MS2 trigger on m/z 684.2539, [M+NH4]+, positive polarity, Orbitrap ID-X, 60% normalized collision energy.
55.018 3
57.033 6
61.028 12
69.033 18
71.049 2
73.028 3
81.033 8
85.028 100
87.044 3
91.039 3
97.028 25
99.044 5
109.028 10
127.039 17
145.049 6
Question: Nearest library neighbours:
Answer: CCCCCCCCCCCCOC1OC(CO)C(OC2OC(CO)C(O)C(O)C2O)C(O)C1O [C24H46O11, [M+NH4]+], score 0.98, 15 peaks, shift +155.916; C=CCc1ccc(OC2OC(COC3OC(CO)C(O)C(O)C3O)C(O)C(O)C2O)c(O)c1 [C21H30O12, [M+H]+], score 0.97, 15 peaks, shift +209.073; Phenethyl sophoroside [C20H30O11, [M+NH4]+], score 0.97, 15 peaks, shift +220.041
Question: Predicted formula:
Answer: C24H42O21
Question: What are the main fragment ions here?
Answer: 127.039 C6H7O3+, 109.028 C6H5O2+, 97.028 C5H5O2+, 85.028 C4H5O2+, 81.033 C5H5O+, 69.033 C4H5O+, 61.028 C2H5O2+, 57.033 C3H5O+
Question: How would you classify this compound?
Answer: Carbohydrates and carbohydrate conjugates
Question: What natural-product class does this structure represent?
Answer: Carbohydrates; Saccharides
Question: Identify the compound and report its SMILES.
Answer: O(CC1OC(OCC2OC(O)C(O)C(O)C2O)C(O)C(O)C1O)C1OC(COC2OC(CO)C(O)C(O)C2O)C(O)C(O)C1O
Question: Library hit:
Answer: Isomaltotetraose
Question: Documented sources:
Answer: Lentinula edodes
